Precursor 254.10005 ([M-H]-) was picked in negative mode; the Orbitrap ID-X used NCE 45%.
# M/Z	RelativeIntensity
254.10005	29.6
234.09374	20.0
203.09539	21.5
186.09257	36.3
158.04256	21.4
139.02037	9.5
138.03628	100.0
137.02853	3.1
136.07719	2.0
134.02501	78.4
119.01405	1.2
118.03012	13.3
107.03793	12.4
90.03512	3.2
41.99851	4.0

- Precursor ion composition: C13H14F2NO2-
- Which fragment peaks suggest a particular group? 41.99851 = cyanate
- Empirical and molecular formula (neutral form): C13H15F2NO2
- Functional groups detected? amide; benzene ring
- Structure, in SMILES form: O=C(Nc1ccc(OC(F)F)cc1)C1CCCC1
